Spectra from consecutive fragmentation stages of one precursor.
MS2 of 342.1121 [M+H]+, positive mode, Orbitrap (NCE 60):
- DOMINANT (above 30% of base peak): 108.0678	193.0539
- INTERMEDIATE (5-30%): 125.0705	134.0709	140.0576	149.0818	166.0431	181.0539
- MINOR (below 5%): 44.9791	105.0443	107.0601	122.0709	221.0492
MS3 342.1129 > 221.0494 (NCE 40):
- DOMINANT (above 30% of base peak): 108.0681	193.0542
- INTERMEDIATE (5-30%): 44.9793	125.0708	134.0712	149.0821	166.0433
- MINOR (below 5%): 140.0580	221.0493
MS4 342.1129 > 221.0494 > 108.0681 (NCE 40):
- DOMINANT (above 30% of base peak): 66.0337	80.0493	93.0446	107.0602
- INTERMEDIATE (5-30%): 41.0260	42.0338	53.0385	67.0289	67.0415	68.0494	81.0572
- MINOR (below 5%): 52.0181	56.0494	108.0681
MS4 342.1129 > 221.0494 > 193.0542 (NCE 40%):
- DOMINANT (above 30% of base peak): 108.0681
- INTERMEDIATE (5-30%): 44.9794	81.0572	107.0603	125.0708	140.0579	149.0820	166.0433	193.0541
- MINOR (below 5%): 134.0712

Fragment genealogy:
C15H16N7OS+ -(C6H7N3)-> C9H9N4OS+ -(CO)-> C8H9N4S+
Composition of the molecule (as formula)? C15H15N7OS
Which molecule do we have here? 2-[(5,7-dimethyl[1,2,4]triazolo[1,5-a]pyrimidin-2-yl)sulfanyl]-N'-(3-pyridinylmethylene)acetohydrazide
Putative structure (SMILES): Cc1cc(C)n2nc(SCC(=O)NN=Cc3cccnc3)nc2n1
